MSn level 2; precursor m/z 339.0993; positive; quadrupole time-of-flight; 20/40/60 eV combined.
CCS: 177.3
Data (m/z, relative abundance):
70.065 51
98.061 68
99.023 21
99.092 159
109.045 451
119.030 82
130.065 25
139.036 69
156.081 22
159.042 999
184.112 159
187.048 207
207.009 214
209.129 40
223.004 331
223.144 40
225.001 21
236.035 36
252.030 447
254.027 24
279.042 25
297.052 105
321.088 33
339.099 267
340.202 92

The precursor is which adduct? [M+H]+
Which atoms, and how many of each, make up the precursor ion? C13H18F3N2O3S+
What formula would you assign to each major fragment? 252.030 C9H9F3NO2S+; 223.004 C8H6F3O2S+; 159.042 C8H6F3+
Name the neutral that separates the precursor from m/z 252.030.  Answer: C4H9NO
Best-fit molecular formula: C13H17F3N2O3S
How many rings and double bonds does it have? 5
Substructures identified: amide; sulfonamide; benzene ring; trifluoromethyl
Enter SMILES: Cc1ccc(S(=O)(=O)NCC(=O)NC(C)C)cc1C(F)(F)F
